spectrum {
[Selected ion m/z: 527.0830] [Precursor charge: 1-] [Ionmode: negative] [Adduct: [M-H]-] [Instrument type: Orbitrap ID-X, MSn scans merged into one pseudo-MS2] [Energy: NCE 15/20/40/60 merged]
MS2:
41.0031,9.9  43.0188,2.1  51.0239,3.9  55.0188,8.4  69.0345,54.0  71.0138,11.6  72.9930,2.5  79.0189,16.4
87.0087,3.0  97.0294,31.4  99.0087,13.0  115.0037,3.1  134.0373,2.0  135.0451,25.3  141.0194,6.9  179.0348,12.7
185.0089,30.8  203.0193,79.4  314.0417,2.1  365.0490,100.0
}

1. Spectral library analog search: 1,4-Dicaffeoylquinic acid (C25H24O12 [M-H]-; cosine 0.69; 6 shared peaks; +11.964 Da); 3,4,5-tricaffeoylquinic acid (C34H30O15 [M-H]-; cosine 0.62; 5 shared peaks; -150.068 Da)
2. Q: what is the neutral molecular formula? C25H20O13
3. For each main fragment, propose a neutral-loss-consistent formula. 203.0193 C7H7O7-, 185.0089 C7H5O6-, 179.0348 C9H7O4-, 135.0451 C8H7O2-, 99.0087 C4H3O3-, 97.0294 C5H5O2-, 79.0189 C5H3O-, 71.0138 C3H3O2-
4. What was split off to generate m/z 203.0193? C18H12O6
5. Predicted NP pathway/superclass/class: Shikimates and Phenylpropanoids; Phenylpropanoids (C6-C3); Cinnamic acids and derivatives
6. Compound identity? (2S,3R,4R)-3,4-bis[[(E)-3-(3,4-dihydroxyphenyl)prop-2-enoyl]oxy]-3,4-dihydro-2H-pyran-2,6-dicarboxylic acid
7. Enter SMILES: O=C(C=Cc1ccc(O)c(O)c1)OC1C=C(C(=O)O)OC(C(=O)O)C1OC(=O)C=Cc1ccc(O)c(O)c1
8. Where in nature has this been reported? Ipomoea batatas
